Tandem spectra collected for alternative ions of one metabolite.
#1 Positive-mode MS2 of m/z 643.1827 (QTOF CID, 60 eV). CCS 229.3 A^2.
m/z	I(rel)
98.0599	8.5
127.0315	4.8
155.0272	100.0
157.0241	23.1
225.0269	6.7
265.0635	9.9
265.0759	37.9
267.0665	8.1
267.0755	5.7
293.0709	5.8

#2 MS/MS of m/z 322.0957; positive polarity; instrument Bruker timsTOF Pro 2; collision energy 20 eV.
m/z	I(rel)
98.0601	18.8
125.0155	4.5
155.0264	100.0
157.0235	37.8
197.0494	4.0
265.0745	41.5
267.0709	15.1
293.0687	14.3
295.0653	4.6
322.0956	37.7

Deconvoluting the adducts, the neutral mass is 321.0877 from 643.1827 as [2M+H]+, 321.0884 from 322.0957 as [M+H]+.
Q: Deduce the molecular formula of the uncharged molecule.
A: C15H16ClN3O3
Q: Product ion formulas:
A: from the [2M+H]+ precursor, 155.0272 C8H8ClO+; 127.0315 C7H8Cl+; 98.0599 C5H8NO+
Q: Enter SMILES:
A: COc1ccc(Cl)cc1Cc1noc(C2(C)CNC(=O)C2)n1
Q: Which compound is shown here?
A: 4-{3-[(5-chloro-2-methoxyphenyl)methyl]-1,2,4-oxadiazol-5-yl}-4-methylpyrrolidin-2-one
